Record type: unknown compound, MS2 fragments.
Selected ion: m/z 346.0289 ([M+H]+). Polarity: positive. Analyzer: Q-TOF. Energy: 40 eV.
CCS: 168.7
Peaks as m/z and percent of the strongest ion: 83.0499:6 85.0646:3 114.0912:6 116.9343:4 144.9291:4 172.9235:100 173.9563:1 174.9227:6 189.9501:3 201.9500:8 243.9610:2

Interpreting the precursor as [M+H]+ gives M = 346.0289 - 1.0073, i.e. 345.0216 Da.
Elemental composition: C13H16BrNO5, +1.3 ppm, RDBE 6.
Can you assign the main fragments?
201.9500 C6H5BrNO2+, loss of C7H12O3
172.9235 C5H2BrO2+, loss of C8H15NO3
144.9291 C4H2BrO+, loss of C9H15NO4
116.9343 C3H2Br+, loss of C10H15NO5
114.0912 C6H12NO+, loss of C7H5BrO4
83.0499 C5H7O+, loss of C8H10BrNO4
Thus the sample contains 3-[1-(5-bromofuran-3-yl)-N-(oxan-4-yl)formamido]propanoic acid (C13H16BrNO5), drawn as O=C(O)CCN(C(=O)c1coc(Br)c1)C1CCOCC1.
